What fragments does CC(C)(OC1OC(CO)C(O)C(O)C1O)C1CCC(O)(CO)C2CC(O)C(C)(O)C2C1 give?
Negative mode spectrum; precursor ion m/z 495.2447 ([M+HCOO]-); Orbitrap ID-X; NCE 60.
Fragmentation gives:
44.9979 [100] [CHO2-]
59.0135 [42] [C2H3O2-]
71.0135 [28] [C3H3O2-]
73.0292 [6] [C3H5O2-]
85.0291 [11] [C4H5O2-]
89.0241 [9] [C3H5O3-]
101.0241 [10] [C4H5O3-]
113.0246 [7] [C5H5O3-]
